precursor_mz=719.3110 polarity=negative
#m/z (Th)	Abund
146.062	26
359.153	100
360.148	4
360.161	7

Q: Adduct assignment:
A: [2M-H]-
Q: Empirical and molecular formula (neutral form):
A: C21H20N4O2
Q: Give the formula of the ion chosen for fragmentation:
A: C42H39N8O4-
Q: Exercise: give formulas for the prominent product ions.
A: 359.153 C21H19N4O2-; 146.062 C9H8NO-
Q: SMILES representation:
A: Cc1cc(C)n(-c2cccc(NC(=O)C3CC(=O)Nc4ccccc43)c2)n1
Q: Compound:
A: N-[3-(3,5-dimethyl-1H-pyrazol-1-yl)phenyl]-2-oxo-1,2,3,4-tetrahydroquinoline-4-carboxamide
Q: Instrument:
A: Bruker timsTOF Pro 2
Q: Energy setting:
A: 40 eV
Q: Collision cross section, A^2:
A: 263.0
